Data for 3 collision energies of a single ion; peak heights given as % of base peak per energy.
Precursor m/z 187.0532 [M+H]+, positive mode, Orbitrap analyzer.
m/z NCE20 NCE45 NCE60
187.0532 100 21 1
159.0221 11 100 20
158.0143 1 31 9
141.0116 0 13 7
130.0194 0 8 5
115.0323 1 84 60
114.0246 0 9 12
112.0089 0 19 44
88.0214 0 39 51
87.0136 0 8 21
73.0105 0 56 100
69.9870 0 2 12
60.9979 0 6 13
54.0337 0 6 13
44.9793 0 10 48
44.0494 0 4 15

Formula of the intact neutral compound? C7H10N2O2S. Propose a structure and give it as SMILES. C(C)Nc1nc(C)c(C(=O)O)s1.
